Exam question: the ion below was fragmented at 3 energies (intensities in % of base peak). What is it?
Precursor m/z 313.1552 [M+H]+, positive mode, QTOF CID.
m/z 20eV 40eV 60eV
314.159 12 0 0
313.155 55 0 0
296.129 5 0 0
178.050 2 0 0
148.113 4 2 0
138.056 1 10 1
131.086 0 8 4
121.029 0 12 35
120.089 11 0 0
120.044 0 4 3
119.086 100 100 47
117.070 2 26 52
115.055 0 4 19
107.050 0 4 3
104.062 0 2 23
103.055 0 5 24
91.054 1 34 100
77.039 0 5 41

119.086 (C9H11+) is most intense at low collision energy but is overtaken by 91.054 (C7H7+) at high collision energy.
1. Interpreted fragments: 138.056 C7H8NO2+; 121.029 C7H5O2+; 119.086 C9H11+; 117.070 C9H9+; 115.055 C9H7+; 104.062 C8H8+; 103.055 C8H7+; 91.054 C7H7+
2. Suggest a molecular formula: C18H20N2O3
3. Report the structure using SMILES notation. Cc1ccccc1CCNC(=O)COc1ccc(C(N)=O)cc1
